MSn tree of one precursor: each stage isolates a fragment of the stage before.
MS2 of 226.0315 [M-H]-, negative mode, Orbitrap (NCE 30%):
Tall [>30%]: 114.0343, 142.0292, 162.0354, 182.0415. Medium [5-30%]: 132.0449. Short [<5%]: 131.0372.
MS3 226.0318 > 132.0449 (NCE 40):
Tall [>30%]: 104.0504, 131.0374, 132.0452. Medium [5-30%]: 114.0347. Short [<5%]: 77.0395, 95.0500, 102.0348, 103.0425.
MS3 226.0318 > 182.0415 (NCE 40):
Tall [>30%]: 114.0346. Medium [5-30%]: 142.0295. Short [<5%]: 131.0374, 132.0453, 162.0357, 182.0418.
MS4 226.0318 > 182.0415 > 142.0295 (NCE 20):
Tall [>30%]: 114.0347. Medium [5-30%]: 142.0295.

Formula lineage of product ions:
C10H6F2NO3- -(C2F2O2)-> C8H6NO-
C10H6F2NO3- -(CO2)-> C9H6F2NO- -(F2H2)-> C9H4NO-
formula: C10H7F2NO3
smiles: O=C(O)c1cc2c(OC(F)F)cccc2[nH]1
